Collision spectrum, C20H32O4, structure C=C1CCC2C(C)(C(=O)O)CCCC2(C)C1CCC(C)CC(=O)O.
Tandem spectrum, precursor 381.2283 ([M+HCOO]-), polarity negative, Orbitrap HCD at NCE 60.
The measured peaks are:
[44.998, 0.07] CHO2-
[275.200, 0.04] C18H27O2-
[291.231, 0.02] C19H31O2-
[317.210, 0.12] C20H29O3-
[335.221, 1.00] C20H31O4-
